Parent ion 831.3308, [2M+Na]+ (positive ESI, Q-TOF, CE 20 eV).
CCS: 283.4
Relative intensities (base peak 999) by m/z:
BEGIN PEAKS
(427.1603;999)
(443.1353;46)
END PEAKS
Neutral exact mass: 404.1712
Formula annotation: C22H23F3N2O2
